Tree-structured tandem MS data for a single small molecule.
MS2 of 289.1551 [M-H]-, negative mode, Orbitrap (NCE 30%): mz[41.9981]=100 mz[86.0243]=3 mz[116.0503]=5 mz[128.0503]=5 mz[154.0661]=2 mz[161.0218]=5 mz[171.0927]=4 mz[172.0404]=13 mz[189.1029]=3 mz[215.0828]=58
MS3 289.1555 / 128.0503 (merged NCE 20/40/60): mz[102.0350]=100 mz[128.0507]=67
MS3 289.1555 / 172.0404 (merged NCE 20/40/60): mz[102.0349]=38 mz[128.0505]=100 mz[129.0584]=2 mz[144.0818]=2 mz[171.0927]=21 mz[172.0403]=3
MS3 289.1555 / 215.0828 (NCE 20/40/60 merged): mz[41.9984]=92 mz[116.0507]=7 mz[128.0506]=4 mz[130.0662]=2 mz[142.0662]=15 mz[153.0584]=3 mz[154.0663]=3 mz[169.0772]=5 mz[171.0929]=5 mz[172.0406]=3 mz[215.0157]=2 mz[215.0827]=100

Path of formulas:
C16H21N2O3-, minus C7H15NO3 gives C9H6N-
C16H21N2O3-, minus C4H10O gives C12H11N2O2-
State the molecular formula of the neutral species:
C16H22N2O3
Translate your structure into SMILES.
CC(C)(C)OC(=O)NC(CO)Cc1c[nH]c2ccccc12
Library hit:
Boc-d-tryptophanol
